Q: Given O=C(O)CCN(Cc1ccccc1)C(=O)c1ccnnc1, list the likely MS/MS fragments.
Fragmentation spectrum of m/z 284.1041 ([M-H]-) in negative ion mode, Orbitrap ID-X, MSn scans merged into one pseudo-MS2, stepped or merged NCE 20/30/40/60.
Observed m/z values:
# big peaks (over 30%)
240.113 [C14H14N3O-] 284.103 [C15H14N3O3-]
# mid-size peaks (5 to 30%)
80.050 105.046 107.061 118.041 [C6H4N3-] 147.044 [C7H5N3O-] 186.092 238.098 [C14H12N3O-]
# small peaks (up to 5%)
149.059 [C7H7N3O-] 211.087 [C13H11N2O-] 213.102
